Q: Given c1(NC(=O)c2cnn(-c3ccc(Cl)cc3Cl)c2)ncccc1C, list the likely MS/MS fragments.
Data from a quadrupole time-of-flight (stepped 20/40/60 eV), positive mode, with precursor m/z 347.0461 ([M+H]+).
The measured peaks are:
92.0502 [13] [C6H6N+], 144.9613 [6] [C6H3Cl2+], 147.9953 [3], 149.0024 [2], 156.9613 [4], 171.9724 [14], 172.9694 [3], 175.0064 [4] [C9H4ClN2+], 176.0141 [17], 183.9724 [12], 204.0093 [7], 210.9833 [8] [C9H5Cl2N2+], 211.9672 [4], 212.9986 [3] [C9H7Cl2N2+], 238.9783 [100] [C10H5Cl2N2O+], 329.0366 [28] [C16H11Cl2N4+], 347.0474 [90] [C16H13Cl2N4O+]
